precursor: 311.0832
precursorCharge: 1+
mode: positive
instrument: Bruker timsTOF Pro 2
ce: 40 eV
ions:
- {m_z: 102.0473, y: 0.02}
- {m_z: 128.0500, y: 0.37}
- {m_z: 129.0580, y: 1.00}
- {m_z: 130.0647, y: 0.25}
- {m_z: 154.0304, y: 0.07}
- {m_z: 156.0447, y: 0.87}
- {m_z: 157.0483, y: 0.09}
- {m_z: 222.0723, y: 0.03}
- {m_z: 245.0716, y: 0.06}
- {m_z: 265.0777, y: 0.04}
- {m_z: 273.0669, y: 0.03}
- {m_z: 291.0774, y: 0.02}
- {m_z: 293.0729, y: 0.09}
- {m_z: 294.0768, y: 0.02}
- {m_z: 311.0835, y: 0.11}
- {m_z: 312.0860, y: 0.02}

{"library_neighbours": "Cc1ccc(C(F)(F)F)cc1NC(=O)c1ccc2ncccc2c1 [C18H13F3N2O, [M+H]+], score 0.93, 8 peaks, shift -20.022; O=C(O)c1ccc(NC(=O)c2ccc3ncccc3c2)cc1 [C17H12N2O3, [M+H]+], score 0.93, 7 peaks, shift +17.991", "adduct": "[M+H]+", "neutral_mass": "310.0754", "candidate_formulas": "C10H17ClFN4O2P (-0.8 ppm), C17H11FN2O3 (+1.8 ppm), C8H16FN6O2PS (-5.8 ppm), C12H20ClO5P (+7.2 ppm), C13H17ClF2O4 (-7.8 ppm); 66 CHNOPSFCl formulas within 10 ppm", "formula": "C17H11FN2O3", "smiles": "O=C(O)c1ccc(F)c(NC(=O)c2ccc3ncccc3c2)c1", "name": "4-fluoro-3-(quinoline-6-amido)benzoic acid"}
